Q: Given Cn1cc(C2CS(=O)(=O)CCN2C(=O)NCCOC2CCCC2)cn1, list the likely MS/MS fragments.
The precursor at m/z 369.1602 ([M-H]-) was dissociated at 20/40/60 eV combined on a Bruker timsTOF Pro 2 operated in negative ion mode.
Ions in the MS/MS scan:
dominant (over 30%): 214.0656. intermediate (5 to 30%): 277.1673,122.0725,95.0615,81.0462,63.9622. minor (up to 5%): 80.0379.
